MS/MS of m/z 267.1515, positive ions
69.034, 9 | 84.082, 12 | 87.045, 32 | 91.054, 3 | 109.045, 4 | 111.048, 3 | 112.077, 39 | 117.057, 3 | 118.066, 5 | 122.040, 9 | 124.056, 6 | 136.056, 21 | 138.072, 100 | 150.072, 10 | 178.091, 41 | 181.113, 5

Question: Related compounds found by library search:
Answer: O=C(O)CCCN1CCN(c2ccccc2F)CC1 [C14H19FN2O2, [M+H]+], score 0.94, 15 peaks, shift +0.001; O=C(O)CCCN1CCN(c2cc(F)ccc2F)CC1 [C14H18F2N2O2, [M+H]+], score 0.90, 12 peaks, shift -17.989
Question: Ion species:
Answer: [M+H]+
Question: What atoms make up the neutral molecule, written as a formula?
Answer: C14H19FN2O2
Question: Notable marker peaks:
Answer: 109.045 = fluorobenzyl
Question: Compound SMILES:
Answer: O=C(O)CCCN1CCN(c2ccc(F)cc2)CC1
Question: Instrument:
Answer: Bruker timsTOF Pro 2
Question: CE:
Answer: 40 eV
Question: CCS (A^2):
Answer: 161.8
